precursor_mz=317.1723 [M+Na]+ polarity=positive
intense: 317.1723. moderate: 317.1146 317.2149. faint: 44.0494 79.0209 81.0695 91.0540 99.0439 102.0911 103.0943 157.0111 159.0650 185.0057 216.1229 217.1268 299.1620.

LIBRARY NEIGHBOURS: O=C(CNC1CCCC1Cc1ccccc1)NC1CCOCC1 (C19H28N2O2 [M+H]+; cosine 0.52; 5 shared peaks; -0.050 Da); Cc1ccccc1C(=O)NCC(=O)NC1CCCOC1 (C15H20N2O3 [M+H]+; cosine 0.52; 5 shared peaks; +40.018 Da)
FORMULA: C17H26O4
CLASS: Carbonyl compounds
GROUPS: ketone, alcohol
SMILES: CCC(C)C=C(C)C=CC(=O)C1CCC(O)C(C)(O)C1=O
INSTRUMENT: Orbitrap ID-X
COLLISION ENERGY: stepped or merged NCE 20/45/60
